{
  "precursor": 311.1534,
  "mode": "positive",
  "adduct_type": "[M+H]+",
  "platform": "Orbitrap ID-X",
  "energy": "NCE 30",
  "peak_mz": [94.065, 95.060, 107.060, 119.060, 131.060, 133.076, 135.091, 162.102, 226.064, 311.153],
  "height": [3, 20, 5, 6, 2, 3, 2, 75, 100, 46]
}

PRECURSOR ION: C14H23N4O2S+
FORMULA: C14H22N4O2S
RDBE: 6
SMILES: C1CCCN(S(=O)(=O)N2CCN(c3ccccn3)CC2)C1
